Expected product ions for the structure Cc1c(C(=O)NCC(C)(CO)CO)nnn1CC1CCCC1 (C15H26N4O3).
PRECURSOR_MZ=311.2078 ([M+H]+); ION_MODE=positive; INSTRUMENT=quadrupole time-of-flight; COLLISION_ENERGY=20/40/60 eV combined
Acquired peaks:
(311.208, 100%) (C15H27N4O3+)
(293.198, 66%) (C15H25N4O2+)
(83.086, 16%) (C6H11+)
(192.114, 16%) (C10H14N3O+)
(221.140, 9%) (C11H17N4O+)
(138.128, 9%)
(255.207, 8%)
(164.108, 7%)
(283.203, 6%)
(136.113, 6%)
(275.188, 5%) (C15H23N4O+)
(102.092, 4%) (C5H12NO+)
(184.098, 4%)
(124.113, 4%)
(193.126, 4%)
(209.141, 3%) (C10H17N4O+)
CCS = 180.6
